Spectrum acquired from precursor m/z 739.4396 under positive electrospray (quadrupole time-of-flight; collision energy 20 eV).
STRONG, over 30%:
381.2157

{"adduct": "[2M+Na]+", "formula": "C21H30N2O3", "fragments": "381.2157 C21H30N2NaO3+"}
